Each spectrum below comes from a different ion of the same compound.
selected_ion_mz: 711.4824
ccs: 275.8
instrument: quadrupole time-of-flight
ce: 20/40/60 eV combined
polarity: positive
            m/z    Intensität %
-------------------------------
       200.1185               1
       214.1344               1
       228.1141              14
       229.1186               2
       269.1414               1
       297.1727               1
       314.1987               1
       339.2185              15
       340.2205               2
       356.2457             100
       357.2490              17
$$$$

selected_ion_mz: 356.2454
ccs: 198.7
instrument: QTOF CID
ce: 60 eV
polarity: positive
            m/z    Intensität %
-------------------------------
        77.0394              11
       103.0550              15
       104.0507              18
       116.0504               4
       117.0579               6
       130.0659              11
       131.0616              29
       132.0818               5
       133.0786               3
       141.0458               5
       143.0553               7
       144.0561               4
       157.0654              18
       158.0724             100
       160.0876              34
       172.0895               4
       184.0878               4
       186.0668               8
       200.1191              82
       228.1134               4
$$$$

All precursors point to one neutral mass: 355.2376 from 711.4824 as [2M+H]+, 355.2381 from 356.2454 as [M+H]+.
Formula	C20H29N5O
Fragments	from the [2M+H]+ precursor, 356.2457 C20H30N5O+, 339.2185 C20H27N4O+, 228.1141 C13H14N3O+
Smiles	CC(N)C1CCCN(C(=O)c2cc(C3CC3)nc3c2cnn3C(C)C)C1
